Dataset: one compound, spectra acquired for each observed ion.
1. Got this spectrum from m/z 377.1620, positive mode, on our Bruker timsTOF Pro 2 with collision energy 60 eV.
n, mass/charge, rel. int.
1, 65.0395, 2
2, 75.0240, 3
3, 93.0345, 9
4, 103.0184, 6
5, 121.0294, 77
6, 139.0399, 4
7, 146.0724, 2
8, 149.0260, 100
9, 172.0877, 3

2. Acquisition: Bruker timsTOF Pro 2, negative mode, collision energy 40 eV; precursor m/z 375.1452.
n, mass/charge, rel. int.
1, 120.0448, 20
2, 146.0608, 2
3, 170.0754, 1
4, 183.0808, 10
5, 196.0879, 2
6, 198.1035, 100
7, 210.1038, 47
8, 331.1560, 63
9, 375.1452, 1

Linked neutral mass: 376.1547 from 377.1620 as [M+H]+; 376.1525 from 375.1452 as [M-H]-
FORMULA	C21H20N4O3
FRAGMENTS	from the [M-H]- precursor, 331.1560 C20H19N4O-; 210.1038 C13H12N3-; 198.1035 C12H12N3-; 120.0448 C7H6NO-
SMILES	O=C(O)c1ccc(C(=O)N2CCC(c3nc(-c4ccccc4)n[nH]3)CC2)cc1
